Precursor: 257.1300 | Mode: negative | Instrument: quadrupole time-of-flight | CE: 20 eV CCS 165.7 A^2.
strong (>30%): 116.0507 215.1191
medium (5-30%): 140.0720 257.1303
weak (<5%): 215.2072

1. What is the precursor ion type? [M-H]-
2. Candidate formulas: C15H18N2O2 (+1.7 ppm), C10H19ClN6 (+5.1 ppm), C14H23ClO2 (-5.4 ppm); 13 CHNOPSFCl formulas within 10 ppm
3. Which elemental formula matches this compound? C15H18N2O2
4. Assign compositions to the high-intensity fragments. 215.1191 C13H15N2O-, 140.0720 C7H10NO2-, 116.0507 C8H6N-
5. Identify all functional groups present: amide, benzene ring, alkyne
6. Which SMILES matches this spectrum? C#Cc1cccc(NC(=O)C(NC(C)=O)C(C)C)c1
7. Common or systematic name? 2-acetamido-N-(3-ethynylphenyl)-3-methylbutanamide
